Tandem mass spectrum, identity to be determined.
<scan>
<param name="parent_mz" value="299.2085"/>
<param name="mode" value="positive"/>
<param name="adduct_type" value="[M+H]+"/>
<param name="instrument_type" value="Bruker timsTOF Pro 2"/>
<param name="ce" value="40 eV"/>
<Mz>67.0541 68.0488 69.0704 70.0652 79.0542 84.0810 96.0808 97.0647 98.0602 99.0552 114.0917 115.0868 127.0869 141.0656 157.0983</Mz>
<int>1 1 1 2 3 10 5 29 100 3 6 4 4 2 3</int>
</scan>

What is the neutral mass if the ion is [M+H]+? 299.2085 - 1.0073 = 298.2012 Da.
Mass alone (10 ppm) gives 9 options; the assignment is C14H26N4O3, error +2.5 ppm, RDBE 4.
What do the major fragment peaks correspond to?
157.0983 C7H13N2O2+, loss of C7H14N2O
127.0869 C6H11N2O+, loss of C8H16N2O2
115.0868 C5H11N2O+, loss of C9H16N2O2
114.0917 C6H12NO+, loss of C8H15N3O2
99.0552 C4H7N2O+, loss of C10H20N2O2
98.0602 C5H8NO+, loss of C9H19N3O2
97.0647 C6H9O+, loss of C8H18N4O2
96.0808 C6H10N+, loss of C8H17N3O3
84.0810 C5H10N+, loss of C9H17N3O3
The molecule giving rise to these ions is CN1CC(NC(=O)NCC2(N(C)C)CCOCC2)CC1=O (C14H26N4O3).
